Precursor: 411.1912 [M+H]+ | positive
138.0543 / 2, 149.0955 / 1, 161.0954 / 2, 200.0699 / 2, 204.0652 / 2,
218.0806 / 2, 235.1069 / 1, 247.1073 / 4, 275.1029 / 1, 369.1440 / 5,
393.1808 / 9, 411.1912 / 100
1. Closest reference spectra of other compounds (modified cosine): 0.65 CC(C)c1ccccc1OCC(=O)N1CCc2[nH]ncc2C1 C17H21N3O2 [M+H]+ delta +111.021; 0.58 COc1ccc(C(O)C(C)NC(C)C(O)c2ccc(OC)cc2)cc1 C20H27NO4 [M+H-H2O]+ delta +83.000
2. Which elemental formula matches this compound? C23H26N2O5
3. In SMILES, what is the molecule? CC(C)c1ccc(OCC(=O)NCC2CC(=O)N(c3ccc4c(c3)OCO4)C2)cc1
4. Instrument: Orbitrap ID-X
5. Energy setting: NCE 20%
